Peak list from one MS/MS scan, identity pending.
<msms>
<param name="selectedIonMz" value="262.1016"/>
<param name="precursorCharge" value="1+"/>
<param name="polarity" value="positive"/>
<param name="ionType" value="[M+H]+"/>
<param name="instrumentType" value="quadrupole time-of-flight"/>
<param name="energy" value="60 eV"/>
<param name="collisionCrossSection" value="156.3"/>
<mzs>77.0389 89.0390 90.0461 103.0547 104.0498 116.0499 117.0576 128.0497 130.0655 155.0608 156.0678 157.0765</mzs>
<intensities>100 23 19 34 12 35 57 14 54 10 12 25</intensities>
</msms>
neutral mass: 261.0936
precursor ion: C13H16N3OS+
fragments: 157.0765 C10H9N2+; 156.0678 C10H8N2+; 155.0608 C10H7N2+; 128.0497 C9H6N+; 77.0389 C6H5+
formula: C13H15N3OS
groups: amide, thioether, benzene ring, pyrazole
smiles: CC(SCc1ccn(-c2ccccc2)n1)C(N)=O
